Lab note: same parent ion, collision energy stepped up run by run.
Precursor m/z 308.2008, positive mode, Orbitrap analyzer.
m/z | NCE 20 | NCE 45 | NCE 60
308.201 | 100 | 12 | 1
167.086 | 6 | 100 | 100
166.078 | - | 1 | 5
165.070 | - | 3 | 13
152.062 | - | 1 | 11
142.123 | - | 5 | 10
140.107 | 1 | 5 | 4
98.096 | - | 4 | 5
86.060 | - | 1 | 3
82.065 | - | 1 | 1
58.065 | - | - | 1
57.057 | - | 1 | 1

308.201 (C21H26NO+) rules the low-energy spectrum, and 167.086 (C13H11+) rules the high-energy one.
Adduct	[M+H]+
Fragments	167.086 C13H11+; 165.070 C13H9+
Formula	C21H25NO
Smiles	CN1C2CCC1CC(OC(c1ccccc1)c1ccccc1)C2
Name	benztropine
